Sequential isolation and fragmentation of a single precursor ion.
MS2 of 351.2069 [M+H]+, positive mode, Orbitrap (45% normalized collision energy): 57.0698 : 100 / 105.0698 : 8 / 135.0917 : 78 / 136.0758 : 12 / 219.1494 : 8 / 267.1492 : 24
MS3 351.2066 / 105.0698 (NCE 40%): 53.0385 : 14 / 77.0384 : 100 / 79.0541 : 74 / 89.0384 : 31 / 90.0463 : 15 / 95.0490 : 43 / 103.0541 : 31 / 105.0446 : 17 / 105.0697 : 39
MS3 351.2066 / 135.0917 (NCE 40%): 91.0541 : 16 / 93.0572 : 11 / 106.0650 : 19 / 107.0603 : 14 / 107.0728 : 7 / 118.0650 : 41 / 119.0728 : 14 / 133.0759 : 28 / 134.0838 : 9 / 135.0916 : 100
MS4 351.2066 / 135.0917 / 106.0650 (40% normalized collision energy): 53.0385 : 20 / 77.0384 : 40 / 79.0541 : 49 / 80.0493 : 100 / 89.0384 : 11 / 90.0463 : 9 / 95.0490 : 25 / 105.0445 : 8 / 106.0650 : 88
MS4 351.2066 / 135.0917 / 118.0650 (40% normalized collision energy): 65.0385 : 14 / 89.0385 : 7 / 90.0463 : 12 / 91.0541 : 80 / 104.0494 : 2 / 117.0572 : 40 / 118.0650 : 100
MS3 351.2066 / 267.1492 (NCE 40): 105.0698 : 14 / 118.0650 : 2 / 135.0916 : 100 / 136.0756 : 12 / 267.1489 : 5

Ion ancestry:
C22H27N2O2+, minus C14H18N2O2 gives C8H9+
C22H27N2O2+, minus C14H16O2 gives C8H11N2+, minus CH3N gives C7H8N+
C22H27N2O2+, minus C14H16O2 gives C8H11N2+, minus H3N gives C8H8N+
C22H27N2O2+, minus C5H8O gives C17H19N2O+
FORMULA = C22H26N2O2
SMILES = Cc1cccc(CC(=O)Nc2ccc3c(c2)N(C(=O)C(C)(C)C)CC3)c1
